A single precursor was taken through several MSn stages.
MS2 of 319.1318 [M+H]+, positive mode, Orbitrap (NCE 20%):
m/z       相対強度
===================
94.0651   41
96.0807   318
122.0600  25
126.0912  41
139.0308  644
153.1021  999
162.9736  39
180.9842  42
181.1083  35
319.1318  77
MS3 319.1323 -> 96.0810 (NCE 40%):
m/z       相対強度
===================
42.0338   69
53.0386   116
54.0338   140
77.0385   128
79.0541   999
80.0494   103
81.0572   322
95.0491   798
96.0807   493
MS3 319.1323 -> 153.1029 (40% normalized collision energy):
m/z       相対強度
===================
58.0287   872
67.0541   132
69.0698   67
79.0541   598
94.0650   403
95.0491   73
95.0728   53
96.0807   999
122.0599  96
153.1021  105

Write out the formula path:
C16H20ClN4O+ -(C10H10ClN3O)-> C6H10N+
1. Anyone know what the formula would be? C16H19ClN4O
2. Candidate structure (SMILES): C1Cc2n[nH]nc2CC1C(=O)N(C)C(C)c1ccc(Cl)cc1
